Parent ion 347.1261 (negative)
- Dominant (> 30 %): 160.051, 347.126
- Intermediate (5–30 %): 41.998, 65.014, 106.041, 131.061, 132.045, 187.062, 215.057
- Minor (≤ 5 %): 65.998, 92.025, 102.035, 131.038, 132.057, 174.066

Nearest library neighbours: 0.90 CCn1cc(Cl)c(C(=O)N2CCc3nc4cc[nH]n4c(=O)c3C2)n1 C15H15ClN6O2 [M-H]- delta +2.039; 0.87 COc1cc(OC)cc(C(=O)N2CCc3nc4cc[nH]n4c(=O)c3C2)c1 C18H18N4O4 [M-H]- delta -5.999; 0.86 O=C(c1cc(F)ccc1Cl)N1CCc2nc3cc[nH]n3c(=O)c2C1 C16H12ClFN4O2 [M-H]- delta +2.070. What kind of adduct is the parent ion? [M-H]-. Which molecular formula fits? C18H16N6O2. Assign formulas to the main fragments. 215.057 C10H7N4O2-, 187.062 C9H7N4O-, 174.066 C9H8N3O-, 160.051 C8H6N3O-, 132.057 C7H6N3-, 131.061 C8H7N2-, 106.041 C5H4N3-, 41.998 CNO-. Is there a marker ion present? 41.998 = cyanate. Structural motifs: amide; benzene ring; pyrazole; pyrimidine. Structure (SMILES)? c12cc[nH]n1c(=O)c1c(n2)CCN(C(=O)c2nn(C)c3ccccc23)C1. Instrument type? Orbitrap ID-X, MSn scans merged into one pseudo-MS2. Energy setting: merged NCE 20/40/45/60.
